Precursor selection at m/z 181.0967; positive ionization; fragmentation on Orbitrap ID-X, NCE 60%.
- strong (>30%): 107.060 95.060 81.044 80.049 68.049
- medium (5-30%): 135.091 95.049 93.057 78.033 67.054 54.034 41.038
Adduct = [M+H]+
Formula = C9H12N2O2
Fragments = 135.091 C8H11N2+; 107.060 C6H7N2+; 95.060 C5H7N2+; 93.057 C6H7N+; 81.044 C4H5N2+; 80.049 C5H6N+; 78.033 C5H4N+; 41.038 C3H5+
Smiles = CC(C(=O)O)n1ccc(C2CC2)n1
